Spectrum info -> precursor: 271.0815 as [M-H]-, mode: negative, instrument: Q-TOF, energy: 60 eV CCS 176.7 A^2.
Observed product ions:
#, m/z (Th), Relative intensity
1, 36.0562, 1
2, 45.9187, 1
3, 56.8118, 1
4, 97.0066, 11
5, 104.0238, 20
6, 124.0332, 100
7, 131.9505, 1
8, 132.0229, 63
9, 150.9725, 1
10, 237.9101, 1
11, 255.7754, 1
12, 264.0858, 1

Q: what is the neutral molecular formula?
C11H11F3N4O
Connectivity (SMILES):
c1c(F)ccc(OC)c1CNc1nnc(C(F)F)[nH]1
